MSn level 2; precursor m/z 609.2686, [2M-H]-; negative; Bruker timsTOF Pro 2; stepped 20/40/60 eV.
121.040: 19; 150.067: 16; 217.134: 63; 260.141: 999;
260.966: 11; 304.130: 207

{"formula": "C15H19N3O4", "fragments": "304.130 C15H18N3O4-, 260.141 C14H18N3O2-, 217.134 C13H17N2O-", "smiles": "NC(=O)c1ccc(CNC(=O)C(C(=O)O)C2CCCC2)cn1"}
